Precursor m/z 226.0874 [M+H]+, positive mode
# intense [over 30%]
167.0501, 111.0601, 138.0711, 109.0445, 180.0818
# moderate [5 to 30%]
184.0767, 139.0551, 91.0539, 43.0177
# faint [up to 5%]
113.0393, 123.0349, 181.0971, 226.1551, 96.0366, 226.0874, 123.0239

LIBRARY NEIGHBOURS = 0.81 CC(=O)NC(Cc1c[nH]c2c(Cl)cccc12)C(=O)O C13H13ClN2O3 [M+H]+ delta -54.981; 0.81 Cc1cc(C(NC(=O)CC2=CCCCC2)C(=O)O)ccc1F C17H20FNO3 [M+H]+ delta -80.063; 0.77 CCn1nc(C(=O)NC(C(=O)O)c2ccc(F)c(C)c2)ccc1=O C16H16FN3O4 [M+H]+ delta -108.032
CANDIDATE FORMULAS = C11H12FNO3 (0.0 ppm), C8H17Cl2N3 (+0.8 ppm), C9H14F3NS (+1.0 ppm), C6H13ClFN5O (+3.8 ppm); 6 CHNOPSFCl formulas within 5 ppm
FORMULA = C11H12FNO3
FRAGMENTS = 184.0767 C9H11FNO2+, 180.0818 C10H11FNO+, 167.0501 C9H8FO2+, 139.0551 C8H8FO+, 138.0711 C8H9FN+, 111.0601 C7H8F+, 109.0445 C7H6F+, 91.0539 C7H7+
GROUPS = carboxylic acid; amide; benzene ring; aryl fluoride
SMILES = CC(=O)NC(C(=O)O)c1ccc(F)c(C)c1
INSTRUMENT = Orbitrap ID-X
COLLISION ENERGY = NCE 15/20/60 merged
